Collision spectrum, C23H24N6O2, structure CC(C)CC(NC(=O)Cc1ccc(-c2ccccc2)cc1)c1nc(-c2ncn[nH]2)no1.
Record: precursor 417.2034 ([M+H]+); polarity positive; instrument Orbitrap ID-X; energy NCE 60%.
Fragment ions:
peakList:
- [44.049, 13]
- [86.096, 100, "C5H12N+"]
- [110.046, 3, "C3H4N5+"]
- [138.041, 5, "C4H4N5O+"]
- [152.062, 4, "C12H8+"]
- [165.070, 4, "C13H9+"]
- [167.086, 96, "C13H11+"]
